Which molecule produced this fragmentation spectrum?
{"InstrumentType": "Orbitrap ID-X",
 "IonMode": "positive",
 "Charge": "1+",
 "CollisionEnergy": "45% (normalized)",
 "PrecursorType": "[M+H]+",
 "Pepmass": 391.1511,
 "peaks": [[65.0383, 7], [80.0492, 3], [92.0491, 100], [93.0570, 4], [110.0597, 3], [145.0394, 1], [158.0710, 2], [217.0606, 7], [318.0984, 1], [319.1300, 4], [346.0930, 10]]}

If [M+H]+ is correct, the neutral compound is 391.1511 - 1.0073 = 390.1438 Da.
Formula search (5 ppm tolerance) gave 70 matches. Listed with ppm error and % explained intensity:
C20H18N6O3 -0.6 ppm, 100%
C15H19ClN10O +1.6 ppm, 100%
C14H19N10O2P +2.1 ppm, 100%
NOTE: C20H18N6O3 and C15H19ClN10O tie on coverage -> reporting C20H18N6O3 (-0.6 ppm, RDBE 15)
Given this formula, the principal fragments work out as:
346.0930 C18H12N5O3+, loss of C2H7N
319.1300 C17H15N6O+, loss of C3H4O2
217.0606 C11H9N2O3+, loss of C9H10N4
93.0570 C6H7N+, loss of C14H12N5O3
92.0491 C6H6N+, loss of C14H13N5O3
80.0492 C5H6N+, loss of C15H13N5O3
Here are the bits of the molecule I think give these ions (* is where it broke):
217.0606 *C(=O)c1ccc2c(=O)n(CC)c(=O)[nH]c2c1
93.0570 *Cc1cccnc1
92.0491 *Cc1cccnc1
80.0492 *c1cccnc1
Match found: C20H18N6O3 / CCn1c(=O)[nH]c2cc(C(=O)Nc3cnn(Cc4cccnc4)c3)ccc2c1=O
